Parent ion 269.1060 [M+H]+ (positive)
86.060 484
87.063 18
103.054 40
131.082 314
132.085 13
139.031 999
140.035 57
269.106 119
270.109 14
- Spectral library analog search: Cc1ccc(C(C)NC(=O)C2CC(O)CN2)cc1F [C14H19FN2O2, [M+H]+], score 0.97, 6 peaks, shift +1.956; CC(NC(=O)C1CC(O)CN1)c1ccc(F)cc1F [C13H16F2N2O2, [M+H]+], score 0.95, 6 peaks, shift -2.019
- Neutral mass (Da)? 268.0979
- Candidate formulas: C13H17ClN2O2 (+3.2 ppm), C12H22Cl2O2 (-3.6 ppm), C10H21ClN2O2S (-9.3 ppm); 23 CHNOPSFCl formulas within 10 ppm
- Give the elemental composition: C13H17ClN2O2
- Annotated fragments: 139.031 C8H8Cl+; 131.082 C5H11N2O2+; 86.060 C4H8NO+
- Which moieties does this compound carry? amide; alcohol; secondary amine; benzene ring; pyrrolidine; aryl chloride
- Resolved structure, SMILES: CC(NC(=O)C1CC(O)CN1)c1ccc(Cl)cc1
- MS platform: Bruker timsTOF Pro 2
- CE: 20 eV
- CCS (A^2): 168.8
